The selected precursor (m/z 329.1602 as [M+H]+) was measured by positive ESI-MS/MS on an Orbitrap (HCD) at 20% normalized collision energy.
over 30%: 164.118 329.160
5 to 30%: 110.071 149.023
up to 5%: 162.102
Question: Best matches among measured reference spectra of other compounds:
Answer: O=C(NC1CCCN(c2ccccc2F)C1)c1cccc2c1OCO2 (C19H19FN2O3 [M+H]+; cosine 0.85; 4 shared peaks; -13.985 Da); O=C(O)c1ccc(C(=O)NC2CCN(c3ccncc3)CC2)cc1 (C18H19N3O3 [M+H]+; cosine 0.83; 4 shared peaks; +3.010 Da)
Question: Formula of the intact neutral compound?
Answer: C17H20N4O3
Question: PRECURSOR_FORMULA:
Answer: C17H21N4O3+
Question: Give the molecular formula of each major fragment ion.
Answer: 164.118 C9H14N3+; 149.023 C8H5O3+; 110.071 C5H8N3+
Question: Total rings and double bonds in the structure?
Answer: 10
Question: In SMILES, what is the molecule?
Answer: N(C(=O)c1ccc2c(c1)OCO2)C1CCN(c2cc(C)[nH]n2)CC1
